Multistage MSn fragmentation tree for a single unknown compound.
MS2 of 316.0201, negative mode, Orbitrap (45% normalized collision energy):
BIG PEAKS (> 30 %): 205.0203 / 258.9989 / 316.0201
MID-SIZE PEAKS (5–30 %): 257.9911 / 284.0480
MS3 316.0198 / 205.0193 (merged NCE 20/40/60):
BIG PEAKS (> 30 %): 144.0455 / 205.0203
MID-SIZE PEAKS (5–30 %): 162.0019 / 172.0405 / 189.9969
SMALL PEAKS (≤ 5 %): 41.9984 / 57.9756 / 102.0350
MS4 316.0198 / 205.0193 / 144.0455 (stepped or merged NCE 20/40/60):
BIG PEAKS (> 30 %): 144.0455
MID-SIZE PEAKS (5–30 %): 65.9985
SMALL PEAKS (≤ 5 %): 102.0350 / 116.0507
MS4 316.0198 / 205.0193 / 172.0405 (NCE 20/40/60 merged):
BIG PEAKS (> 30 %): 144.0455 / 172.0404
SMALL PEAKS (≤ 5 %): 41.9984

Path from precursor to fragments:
C16H11ClNO2S-, minus C6H4Cl gives C10H7NO2S-, minus CHOS gives C9H6NO-
C16H11ClNO2S-, minus C6H4Cl gives C10H7NO2S-, minus HS gives C10H6NO2-
Adduct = [M-H]-
Formula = C16H12ClNO2S
Smiles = c1(Sc2ccc(Cl)cc2)c(O)c2ccccc2n(C)c1=O
